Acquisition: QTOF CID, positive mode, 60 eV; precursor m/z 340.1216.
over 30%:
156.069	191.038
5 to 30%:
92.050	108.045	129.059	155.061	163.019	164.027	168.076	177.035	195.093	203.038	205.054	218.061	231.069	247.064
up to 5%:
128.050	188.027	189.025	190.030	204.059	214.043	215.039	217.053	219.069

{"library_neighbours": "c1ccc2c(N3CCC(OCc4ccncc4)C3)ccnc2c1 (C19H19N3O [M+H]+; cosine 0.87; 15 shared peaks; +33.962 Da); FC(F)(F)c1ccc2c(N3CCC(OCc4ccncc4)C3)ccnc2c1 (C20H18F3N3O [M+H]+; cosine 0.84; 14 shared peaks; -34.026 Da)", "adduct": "[M+H]+", "neutral_mass": "339.1138", "formula": "C19H18ClN3O", "precursor_ion": "C19H19ClN3O+", "smiles": "C1CC(OCc2ccncc2)CN1c1ccnc2ccc(Cl)cc12"}
